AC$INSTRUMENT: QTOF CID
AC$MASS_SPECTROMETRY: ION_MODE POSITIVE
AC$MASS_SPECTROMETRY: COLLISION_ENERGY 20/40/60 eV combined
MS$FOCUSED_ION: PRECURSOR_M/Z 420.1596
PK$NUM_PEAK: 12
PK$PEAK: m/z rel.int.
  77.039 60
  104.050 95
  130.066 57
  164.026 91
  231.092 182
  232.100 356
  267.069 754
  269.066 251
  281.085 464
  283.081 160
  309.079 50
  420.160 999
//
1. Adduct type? [M+H]+
2. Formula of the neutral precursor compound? C23H22ClN5O
3. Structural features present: amide, benzene ring, imidazole, pyrazole, aryl chloride
4. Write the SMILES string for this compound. c1cccc(-n2cc(CN(C)C(=O)C(C)n3ccnc3)c(-c3ccc(Cl)cc3)n2)c1
5. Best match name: N-{[3-(4-chlorophenyl)-1-phenyl-1H-pyrazol-4-yl]methyl}-2-(1H-imidazol-1-yl)-N-methylpropanamide
